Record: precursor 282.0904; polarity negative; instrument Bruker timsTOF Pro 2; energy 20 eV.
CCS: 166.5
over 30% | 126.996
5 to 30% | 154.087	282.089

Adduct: [M-H]-. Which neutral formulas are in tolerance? C14H18ClNO3 (+0.5 ppm), C8H19ClN5O2P (+4.2 ppm), C20H13NO (-7.2 ppm), C7H12F3N7O2 (-9.8 ppm); 28 CHNOPSFCl formulas within 10 ppm. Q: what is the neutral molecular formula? C14H18ClNO3. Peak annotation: 154.087 C8H12NO2-, 126.996 C6H4ClO-. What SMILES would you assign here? O=C(O)C1CCCN(CCOc2cccc(Cl)c2)C1.
